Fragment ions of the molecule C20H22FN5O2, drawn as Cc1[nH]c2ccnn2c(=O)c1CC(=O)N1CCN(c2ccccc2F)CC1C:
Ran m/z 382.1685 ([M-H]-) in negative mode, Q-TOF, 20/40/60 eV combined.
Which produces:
s (> 30 %):
160.0518 [C8H6N3O-], 188.0467 [C9H6N3O2-], 382.1691 [C20H21FN5O2-]
m (5–30 %):
132.0453
CCS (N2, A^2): 188.7
